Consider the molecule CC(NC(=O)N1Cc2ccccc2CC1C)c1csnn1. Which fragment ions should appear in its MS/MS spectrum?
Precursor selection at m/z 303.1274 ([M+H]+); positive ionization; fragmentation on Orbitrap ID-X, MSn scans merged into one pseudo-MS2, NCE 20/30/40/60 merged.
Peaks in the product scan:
44.0495(7) [C2H6N+] / 65.0385(14) / 85.0104(2) / 91.0541(68) [C7H7+] / 115.0541(9) [C9H7+] / 116.0619(8) [C9H8+]
129.0697(6) [C10H9+] / 131.0854(100) [C10H11+] / 148.1120(13) [C10H14N+] / 156.0806(3) [C11H10N+] / 174.0915(38) [C11H12NO+] / 303.1281(3) [C15H19N4OS+]
